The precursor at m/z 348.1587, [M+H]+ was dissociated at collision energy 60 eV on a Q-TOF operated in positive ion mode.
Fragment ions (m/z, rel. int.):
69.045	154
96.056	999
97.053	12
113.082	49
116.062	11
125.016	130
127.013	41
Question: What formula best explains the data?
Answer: C17H22ClN5O
Question: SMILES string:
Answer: Cn1cnc(CNC(=O)NCC2(c3cccc(Cl)c3)CCCC2)n1
